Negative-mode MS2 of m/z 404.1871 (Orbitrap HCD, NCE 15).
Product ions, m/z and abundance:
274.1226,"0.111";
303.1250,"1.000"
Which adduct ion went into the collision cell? [M-H]-
Suggest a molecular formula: C25H27NO4
Parent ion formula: C25H26NO4-
Exercise: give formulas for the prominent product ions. 303.1250 C20H17NO2-; 274.1226 C19H16NO-
Annotation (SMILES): OC(=O)C(OC(C)(C)C)c1c(C)nc2ccccc2c1-c1ccc2c(c1)CCCO2
